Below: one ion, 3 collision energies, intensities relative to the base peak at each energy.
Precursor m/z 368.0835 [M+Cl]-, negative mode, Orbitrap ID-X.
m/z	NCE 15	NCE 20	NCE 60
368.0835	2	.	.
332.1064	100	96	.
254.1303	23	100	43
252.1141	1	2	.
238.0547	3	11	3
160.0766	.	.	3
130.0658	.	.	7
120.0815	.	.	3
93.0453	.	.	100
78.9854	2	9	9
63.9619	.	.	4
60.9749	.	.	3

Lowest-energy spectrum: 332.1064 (C16H18N3O3S-) on top. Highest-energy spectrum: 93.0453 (C5H5N2-) on top.
Fragments: 332.1064 C16H18N3O3S-, 254.1303 C15H16N3O-, 238.0547 C11H12NO3S-, 93.0453 C5H5N2-
Formula: C16H19N3O3S
Smiles: Cc1ccc(C)c(N(CC(=O)Nc2cccnc2)S(C)(=O)=O)c1
